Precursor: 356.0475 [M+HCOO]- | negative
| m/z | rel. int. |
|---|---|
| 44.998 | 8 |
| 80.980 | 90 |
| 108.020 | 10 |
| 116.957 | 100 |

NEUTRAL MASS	311.0495
CANDIDATE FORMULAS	C13H14ClN3O2S (-0.7 ppm), C11H8ClF2N7 (-1.5 ppm), C10H9N5O7 (-2.9 ppm), C9H12F2N3O5P (+3.3 ppm); 38 CHNOPSFCl formulas within 5 ppm
FORMULA	C13H14ClN3O2S
GROUPS	amide; thiophene; pyrazole; aryl chloride
SMILES	Clc1ccc(C(=O)Nc2cnn(CC3CCCO3)c2)s1
INSTRUMENT	Orbitrap ID-X
COLLISION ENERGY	NCE 60
